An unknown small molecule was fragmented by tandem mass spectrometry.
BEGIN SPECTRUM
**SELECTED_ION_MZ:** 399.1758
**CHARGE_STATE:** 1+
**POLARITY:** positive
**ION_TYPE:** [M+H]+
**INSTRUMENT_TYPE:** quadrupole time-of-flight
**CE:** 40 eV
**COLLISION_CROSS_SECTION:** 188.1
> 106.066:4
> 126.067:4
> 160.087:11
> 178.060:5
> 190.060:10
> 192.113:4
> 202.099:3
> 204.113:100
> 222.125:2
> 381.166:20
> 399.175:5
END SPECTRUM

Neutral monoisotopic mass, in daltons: 398.1678
Precursor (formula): C17H22F3N6O2+
What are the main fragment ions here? 381.166 C17H20F3N6O+, 204.113 C11H14N3O+, 192.113 C10H14N3O+, 190.060 C7H7F3N3+, 178.060 C6H7F3N3+
Suggest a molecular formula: C17H21F3N6O2
Can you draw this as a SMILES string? C1(CNc2nnc(C)cc2C(F)(F)F)CC(c2nnc3n2CCOC3)CC1O
